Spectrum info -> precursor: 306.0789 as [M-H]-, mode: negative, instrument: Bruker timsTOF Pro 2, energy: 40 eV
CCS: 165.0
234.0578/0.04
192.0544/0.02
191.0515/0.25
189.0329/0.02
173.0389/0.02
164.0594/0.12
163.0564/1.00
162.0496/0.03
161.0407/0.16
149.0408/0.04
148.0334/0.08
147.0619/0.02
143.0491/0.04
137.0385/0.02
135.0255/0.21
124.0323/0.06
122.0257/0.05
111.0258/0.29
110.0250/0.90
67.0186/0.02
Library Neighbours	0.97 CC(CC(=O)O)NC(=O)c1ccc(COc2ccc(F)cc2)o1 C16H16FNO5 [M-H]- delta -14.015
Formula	C15H14FNO5
Smiles	O=C(O)CCNC(=O)c1ccc(COc2ccc(F)cc2)o1
